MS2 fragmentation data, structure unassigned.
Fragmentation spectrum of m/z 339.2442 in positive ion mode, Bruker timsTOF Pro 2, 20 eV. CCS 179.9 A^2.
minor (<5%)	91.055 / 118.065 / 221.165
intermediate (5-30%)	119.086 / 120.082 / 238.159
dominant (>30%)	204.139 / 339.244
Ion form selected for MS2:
[M+H]+
Composition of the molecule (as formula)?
C22H30N2O
Deduced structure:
CCC(NCc1ccccc1CN1CCC(O)CC1)c1ccccc1
